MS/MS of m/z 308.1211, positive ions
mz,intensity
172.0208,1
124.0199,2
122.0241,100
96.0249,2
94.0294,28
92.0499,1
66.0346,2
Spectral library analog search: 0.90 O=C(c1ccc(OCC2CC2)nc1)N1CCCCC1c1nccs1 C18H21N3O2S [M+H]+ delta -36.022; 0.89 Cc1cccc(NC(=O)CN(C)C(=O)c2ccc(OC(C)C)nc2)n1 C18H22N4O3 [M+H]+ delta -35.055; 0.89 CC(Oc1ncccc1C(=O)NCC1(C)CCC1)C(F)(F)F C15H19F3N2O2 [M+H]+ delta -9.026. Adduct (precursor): [M+H]+. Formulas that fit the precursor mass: C7H17ClF3N7O (+1.0 ppm), C15H15F2N3O2 (+1.9 ppm), C10H16ClF2N7 (+4.7 ppm), C18H14FN3O (+5.6 ppm), C21H13N3 (+9.4 ppm); 39 CHNOPSFCl formulas within 10 ppm. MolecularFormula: C15H15F2N3O2. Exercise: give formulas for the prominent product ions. 122.0241 C6H4NO2+. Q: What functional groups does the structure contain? amide, pyridine. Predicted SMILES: C(F)(F)Oc1ccc(C(=O)N(CC)Cc2ccccn2)cn1. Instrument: Bruker timsTOF Pro 2. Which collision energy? 60 eV. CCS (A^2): 172.1.
